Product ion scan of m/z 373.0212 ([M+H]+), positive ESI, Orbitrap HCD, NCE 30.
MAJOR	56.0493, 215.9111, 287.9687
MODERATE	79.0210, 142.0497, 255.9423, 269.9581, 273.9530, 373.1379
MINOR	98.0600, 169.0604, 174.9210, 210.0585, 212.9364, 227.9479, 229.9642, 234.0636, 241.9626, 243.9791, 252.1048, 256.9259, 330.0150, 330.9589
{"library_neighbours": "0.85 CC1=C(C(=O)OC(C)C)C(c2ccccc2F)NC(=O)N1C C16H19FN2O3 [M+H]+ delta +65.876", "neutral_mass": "372.0143", "formula": "C14H17BrN2O3S", "rdbe": "7", "groups": "ester, urea, thiophene, aryl bromide", "smiles": "O=C1NC(c2ccc(Br)s2)C(C(=O)OC(C)C)=C(C)N1C"}
